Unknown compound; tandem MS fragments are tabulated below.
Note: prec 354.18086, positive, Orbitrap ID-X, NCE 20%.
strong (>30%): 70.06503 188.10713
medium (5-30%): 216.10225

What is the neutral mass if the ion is [M+H]+? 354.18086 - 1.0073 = 353.1736 Da.
Only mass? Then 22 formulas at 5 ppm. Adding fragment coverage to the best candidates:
C10H21F2N9O3 +0.1 ppm, 100%
C20H23N3O3 -1.0 ppm, 100%
C15H24ClN7O +1.4 ppm, 100%
Rather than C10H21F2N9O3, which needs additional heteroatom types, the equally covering C20H23N3O3 is selected (-1.0 ppm, RDBE 11).
Reading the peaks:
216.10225 C13H14NO2+, loss of C7H10N2O
188.10713 C12H14NO+, loss of C8H10N2O2
70.06503 C4H8N+, loss of C16H16N2O3; pyrrolinium (proline/pyrrolidine immonium)
Fragment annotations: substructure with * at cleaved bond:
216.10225 *C(=O)C1CCCN1C(=O)Cc1ccccc1
188.10713 *C1CCCN1C(=O)Cc1ccccc1
70.06503 *C1CCCN1*
The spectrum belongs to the C20H23N3O3 compound C1(C(=O)N(C)c2ccc(OC)nc2)CCCN1C(=O)Cc1ccccc1.
